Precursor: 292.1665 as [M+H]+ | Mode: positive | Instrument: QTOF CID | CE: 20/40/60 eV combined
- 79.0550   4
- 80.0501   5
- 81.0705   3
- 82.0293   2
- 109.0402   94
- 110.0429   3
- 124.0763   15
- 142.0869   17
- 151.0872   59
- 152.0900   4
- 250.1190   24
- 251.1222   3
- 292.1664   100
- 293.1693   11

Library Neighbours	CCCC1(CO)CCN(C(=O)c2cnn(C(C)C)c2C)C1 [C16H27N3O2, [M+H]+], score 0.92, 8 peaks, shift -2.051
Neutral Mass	291.1583
Formula	C15H21N3O3
Fragments	250.1190 C12H16N3O3+; 151.0872 C8H11N2O+; 142.0869 C7H12NO2+; 124.0763 C7H10NO+; 109.0402 C5H5N2O+
Rdbe	7
Smiles	Cc1nn(C(C)C)cc1C(=O)N1C2CCC1C(C(=O)O)C2
